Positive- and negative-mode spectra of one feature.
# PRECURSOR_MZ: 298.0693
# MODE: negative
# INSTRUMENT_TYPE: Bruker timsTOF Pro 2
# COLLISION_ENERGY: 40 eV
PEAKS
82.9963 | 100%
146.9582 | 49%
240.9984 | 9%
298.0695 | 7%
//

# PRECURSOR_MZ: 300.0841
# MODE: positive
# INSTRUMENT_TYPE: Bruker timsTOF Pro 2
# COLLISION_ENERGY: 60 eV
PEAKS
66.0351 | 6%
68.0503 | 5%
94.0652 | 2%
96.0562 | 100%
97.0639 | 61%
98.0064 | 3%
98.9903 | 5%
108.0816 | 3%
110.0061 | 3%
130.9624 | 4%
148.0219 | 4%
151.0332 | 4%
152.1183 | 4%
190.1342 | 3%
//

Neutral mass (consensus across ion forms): 299.0766 from 298.0693 as [M-H]-, 299.0768 from 300.0841 as [M+H]+
{"formula": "C12H17N3O2S2", "fragments": "from the [M+H]+ precursor, 152.1183 C8H14N3+, 130.9624 C4H3OS2+, 108.0816 C7H10N+, 96.0562 C4H6N3+, 66.0351 C4H4N+", "smiles": "CC(C)(C)Cc1cc(NS(=O)(=O)c2cccs2)n[nH]1"}
